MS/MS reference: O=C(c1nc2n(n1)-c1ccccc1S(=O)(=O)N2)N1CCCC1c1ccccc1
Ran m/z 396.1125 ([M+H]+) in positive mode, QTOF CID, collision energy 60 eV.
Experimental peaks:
mz         Relative %
---------------------
90.035     14.8
91.055     100.0
115.055    19.6
116.063    28.8
117.046    9.0
129.071    20.3
131.086    32.0
132.056    7.1
145.040    10.6
157.051    20.1
165.996    7.0
249.009    27.0
